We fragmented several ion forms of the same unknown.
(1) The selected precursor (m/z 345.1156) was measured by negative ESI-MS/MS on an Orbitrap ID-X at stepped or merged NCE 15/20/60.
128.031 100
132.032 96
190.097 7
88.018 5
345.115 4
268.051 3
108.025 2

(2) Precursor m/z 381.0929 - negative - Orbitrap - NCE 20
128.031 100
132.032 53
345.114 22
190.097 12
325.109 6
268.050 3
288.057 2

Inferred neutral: 346.1229 from 345.1156 as [M-H]-, 346.1235 from 381.0929 as [M+Cl]-
Determine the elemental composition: C17H16F2N4O2. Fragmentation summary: from the [M+Cl]- precursor, 345.114 C17H15F2N4O2-; 325.109 C17H14FN4O2-; 190.097 C10H12N3O-; 132.032 C7H4N2O-; 128.031 C6H4F2N-. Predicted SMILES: CN(C)Cc1noc2ccc(NC(=O)Nc3c(F)cccc3F)cc12.
